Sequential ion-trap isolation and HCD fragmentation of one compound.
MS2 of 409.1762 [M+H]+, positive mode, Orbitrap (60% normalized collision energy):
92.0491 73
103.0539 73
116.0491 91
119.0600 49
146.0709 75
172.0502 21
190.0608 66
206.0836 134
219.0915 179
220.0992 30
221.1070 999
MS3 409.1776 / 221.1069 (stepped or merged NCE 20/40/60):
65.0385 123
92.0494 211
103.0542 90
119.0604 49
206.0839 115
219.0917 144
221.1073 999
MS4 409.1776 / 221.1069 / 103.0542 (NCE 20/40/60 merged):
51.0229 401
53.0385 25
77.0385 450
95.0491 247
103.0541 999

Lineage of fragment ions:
C24H21N6O+, minus C9H8N4O gives C15H13N2+, minus C7H6N2 gives C8H7+
{"formula": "C24H20N6O", "smiles": "O=C(NC(Cc1ccccc1)c1nc2ccccc2[nH]1)c1cc(-c2ccccn2)n[nH]1"}
